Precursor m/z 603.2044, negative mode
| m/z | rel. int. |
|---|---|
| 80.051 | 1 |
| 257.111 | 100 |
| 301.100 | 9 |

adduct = [2M-H]-
formula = C16H15FN2O3
rdbe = 10
name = 6-fluoro-2-(2-methyl-1H-pyrrole-3-carbonyl)-1,2,3,4-tetrahydroisoquinoline-7-carboxylic acid
smiles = Cc1[nH]ccc1C(=O)N1CCc2cc(F)c(C(=O)O)cc2C1
instrument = Bruker timsTOF Pro 2
collision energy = 40 eV
ccs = 233.6
